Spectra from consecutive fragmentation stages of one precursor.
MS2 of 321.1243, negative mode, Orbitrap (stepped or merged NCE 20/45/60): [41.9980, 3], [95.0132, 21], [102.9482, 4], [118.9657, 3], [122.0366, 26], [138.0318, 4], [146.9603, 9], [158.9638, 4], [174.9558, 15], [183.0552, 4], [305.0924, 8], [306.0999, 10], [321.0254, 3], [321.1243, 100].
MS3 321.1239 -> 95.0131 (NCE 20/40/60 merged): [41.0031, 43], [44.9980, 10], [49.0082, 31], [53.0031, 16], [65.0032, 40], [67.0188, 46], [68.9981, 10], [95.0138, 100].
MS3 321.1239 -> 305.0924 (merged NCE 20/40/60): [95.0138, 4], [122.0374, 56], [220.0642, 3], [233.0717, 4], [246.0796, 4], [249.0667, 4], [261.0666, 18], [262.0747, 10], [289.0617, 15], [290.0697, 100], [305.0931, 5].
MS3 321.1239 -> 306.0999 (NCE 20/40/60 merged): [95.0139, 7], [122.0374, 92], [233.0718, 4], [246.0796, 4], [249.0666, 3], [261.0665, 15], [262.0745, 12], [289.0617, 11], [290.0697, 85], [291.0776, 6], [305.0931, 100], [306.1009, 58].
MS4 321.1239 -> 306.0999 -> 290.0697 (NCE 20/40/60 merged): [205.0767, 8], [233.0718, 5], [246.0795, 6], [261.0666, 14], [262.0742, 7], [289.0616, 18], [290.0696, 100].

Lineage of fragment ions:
C19H17N2O3- -(CH4)-> C18H13N2O3-
C19H17N2O3- -(CH3)-> C18H14N2O3- -(CH4)-> C17H10N2O3-
Adduct	[M-H]-
Formula	C19H18N2O3
Smiles	c1ccc(NC(=O)c2cc(OC)cc(OC)c2)c2ccc(C)nc12
Name	3,5-dimethoxy-N-(2-methylquinolin-5-yl)benzamide
